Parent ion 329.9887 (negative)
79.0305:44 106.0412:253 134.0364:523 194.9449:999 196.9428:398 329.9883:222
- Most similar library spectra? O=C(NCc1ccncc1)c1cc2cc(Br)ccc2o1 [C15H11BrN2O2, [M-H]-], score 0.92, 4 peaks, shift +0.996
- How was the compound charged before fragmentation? [M-H]-
- Which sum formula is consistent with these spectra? C14H10BrN3O2
- Key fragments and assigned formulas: 194.9449 C8H4BrO-; 134.0364 C6H4N3O-; 106.0412 C5H4N3-; 79.0305 C4H3N2-
- Ring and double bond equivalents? 11
- Predicted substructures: amide; benzene ring; furan; pyrimidine; aryl bromide
- Any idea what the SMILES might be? O=C(NCc1cncnc1)c1cc2cc(Br)ccc2o1
- MS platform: Bruker timsTOF Pro 2
- Collision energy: 20 eV
- Collision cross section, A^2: 170.3
